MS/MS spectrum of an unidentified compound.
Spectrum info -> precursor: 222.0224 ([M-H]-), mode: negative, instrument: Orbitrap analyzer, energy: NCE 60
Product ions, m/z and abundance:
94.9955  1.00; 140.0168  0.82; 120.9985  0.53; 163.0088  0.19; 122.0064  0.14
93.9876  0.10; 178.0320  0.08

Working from [M-H]-: M = 222.0224 + 1.0073 = 223.0297 Da.
There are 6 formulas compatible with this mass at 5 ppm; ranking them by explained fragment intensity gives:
C10H9NO3S -2.9 ppm, 100%
C8H11F2NS2 -1.9 ppm, 62%
C5H10ClN5OS +1.0 ppm, 38%
m/z 140.0168 cannot arise from C8H11F2NS2, but from C10H9NO3S it is readily C6H6NOS-.
Fragment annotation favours C10H9NO3S, with a -2.9 ppm error and RDBE of 7.
Breaking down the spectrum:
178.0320 C9H8NOS-, loss of carbon dioxide (CO2)
163.0088 C8H5NOS-, loss of C2H3O2
140.0168 C6H6NOS-, loss of C4H2O2
122.0064 C6H4NS-, loss of C4H4O3
120.9985 C6H3NS-, loss of C4H5O3
Matched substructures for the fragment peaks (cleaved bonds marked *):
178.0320 *c1ccc2c(c1)NC(=O)C(C)S2
163.0088 *c1ccc2c(c1)NC(=O)C(*)S2
In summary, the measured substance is CC1Sc2ccc(C(=O)O)cc2NC1=O, of composition C10H9NO3S.
